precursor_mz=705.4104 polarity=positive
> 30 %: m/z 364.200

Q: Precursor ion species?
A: [2M+Na]+
Q: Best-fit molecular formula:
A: C20H27N3O2
Q: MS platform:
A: Bruker timsTOF Pro 2
Q: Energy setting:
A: 60 eV
Q: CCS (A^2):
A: 274.4
